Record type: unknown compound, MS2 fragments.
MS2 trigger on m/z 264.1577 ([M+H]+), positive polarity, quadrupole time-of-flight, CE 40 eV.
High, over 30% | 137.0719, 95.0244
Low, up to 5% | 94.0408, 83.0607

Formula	C11H17N7O
Groups	amide; pyrazole
Smiles	CC(C)n1ccc(C(=O)NC(C)(C)c2nnn[nH]2)n1
Name	1-(propan-2-yl)-N-[2-(1H-1,2,3,4-tetrazol-5-yl)propan-2-yl]-1H-pyrazole-3-carboxamide
